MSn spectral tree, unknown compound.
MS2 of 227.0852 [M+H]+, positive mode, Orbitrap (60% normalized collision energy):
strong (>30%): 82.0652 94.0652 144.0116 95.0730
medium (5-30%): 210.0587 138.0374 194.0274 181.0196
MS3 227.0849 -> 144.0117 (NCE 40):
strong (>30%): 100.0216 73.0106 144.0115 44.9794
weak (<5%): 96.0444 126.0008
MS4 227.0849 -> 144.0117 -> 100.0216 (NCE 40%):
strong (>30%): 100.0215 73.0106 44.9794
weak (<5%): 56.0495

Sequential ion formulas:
C10H15N2O2S+ -(C5H9N)-> C5H6NO2S+ -(CO2)-> C4H6NS+
1. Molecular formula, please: C10H14N2O2S
2. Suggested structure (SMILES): C1CNCCC1c1nc(C)c(C(=O)O)s1
